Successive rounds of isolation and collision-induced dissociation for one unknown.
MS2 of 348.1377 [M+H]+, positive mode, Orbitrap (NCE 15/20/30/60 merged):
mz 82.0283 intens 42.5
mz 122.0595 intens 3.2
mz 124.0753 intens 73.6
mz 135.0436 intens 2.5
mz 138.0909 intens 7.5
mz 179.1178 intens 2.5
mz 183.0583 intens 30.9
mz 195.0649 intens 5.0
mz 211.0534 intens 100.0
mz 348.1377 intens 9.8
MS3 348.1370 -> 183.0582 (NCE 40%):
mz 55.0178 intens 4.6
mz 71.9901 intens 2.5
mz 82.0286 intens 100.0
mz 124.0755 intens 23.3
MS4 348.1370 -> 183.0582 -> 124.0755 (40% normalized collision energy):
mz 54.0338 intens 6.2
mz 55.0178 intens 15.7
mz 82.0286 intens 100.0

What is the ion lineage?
C17H22N3O3S+ -(C9H11NO2)-> C8H11N2OS+ -(CHNS)-> C7H10NO+
{"formula": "C17H21N3O3S", "smiles": "CCCc1cc(=O)nc(SCC(=O)Nc2ccc(OCC)cc2)[nH]1"}
